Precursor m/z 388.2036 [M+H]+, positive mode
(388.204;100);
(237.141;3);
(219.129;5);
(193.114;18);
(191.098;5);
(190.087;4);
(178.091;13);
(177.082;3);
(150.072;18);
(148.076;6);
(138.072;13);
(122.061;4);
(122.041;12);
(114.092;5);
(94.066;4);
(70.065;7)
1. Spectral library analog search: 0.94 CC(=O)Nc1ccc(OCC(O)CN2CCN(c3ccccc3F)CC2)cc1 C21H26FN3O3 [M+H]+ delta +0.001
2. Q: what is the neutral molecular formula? C21H26FN3O3
3. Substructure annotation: amide, alcohol, tertiary amine, aniline nitrogen, benzene ring, piperazine, aryl fluoride
4. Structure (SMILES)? CC(=O)Nc1ccc(OCC(O)CN2CCN(c3ccc(F)cc3)CC2)cc1
5. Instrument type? Bruker timsTOF Pro 2
6. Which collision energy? stepped 20/40/60 eV
7. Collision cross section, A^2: 195.1
